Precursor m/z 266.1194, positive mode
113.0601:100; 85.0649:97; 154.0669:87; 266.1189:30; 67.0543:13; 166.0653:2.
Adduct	[M+H]+
Candidate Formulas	C14H16FNO3 (+2.6 ppm), C14H19NO2S (-5.8 ppm), C8H17FN5O2P (+6.5 ppm), C7H13F2N7O2 (+8.5 ppm); 16 CHNOPSFCl formulas within 10 ppm
Formula	C14H16FNO3
Fragments	154.0669 C8H9FNO+, 113.0601 C6H9O2+, 85.0649 C5H9O+
Smiles	O=C(C1CCCOC1)N1CCOc2cccc(F)c21
Name	5-fluoro-4-(oxane-3-carbonyl)-3,4-dihydro-2H-1,4-benzoxazine
Instrument	Bruker timsTOF Pro 2
Collision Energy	20 eV
Ccs	151.0
